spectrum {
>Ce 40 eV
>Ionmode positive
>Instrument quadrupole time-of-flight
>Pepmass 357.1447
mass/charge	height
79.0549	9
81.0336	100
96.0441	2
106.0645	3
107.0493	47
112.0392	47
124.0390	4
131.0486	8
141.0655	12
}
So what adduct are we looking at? [M+H]+. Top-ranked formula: C19H20N2O5. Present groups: carboxylic acid; amide; lactam; benzene ring; furan. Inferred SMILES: O=C(O)CC(NC(=O)C1CC(=O)N(Cc2ccco2)C1)c1ccccc1.
